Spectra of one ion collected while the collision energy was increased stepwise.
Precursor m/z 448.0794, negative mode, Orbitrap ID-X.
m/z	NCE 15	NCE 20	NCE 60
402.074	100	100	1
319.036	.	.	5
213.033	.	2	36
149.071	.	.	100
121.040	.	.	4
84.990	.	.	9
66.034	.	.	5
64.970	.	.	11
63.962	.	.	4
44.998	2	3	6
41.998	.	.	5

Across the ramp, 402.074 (C16H15F3N3O4S-) is the base peak at the low end and 149.071 (C8H9N2O-) at the high end.
Adduct: [M+HCOO]-
Fragments: 402.074 C16H15F3N3O4S-; 149.071 C8H9N2O-; 64.970 HO2S-
Formula: C16H16F3N3O4S
Name: 1-OXO-N-{[4-(TRIFLUOROMETHOXY)PHENYL]METHYL}-1H,2H,3H,4H,5H-PYRROLO[1,2-A][1,4]DIAZEPINE-8-SULFONAMIDE
Smiles: O=C1NCCCn2cc(S(=O)(=O)NCc3ccc(OC(F)(F)F)cc3)cc21
